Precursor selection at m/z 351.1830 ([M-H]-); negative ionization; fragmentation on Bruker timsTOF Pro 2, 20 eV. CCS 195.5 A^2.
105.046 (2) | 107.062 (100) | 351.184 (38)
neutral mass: 352.1899
formula: C20H24N4O2
smiles: Cc1ccc(C(=O)N2CCC(NC(=O)C(C)c3cncnc3)CC2)cc1
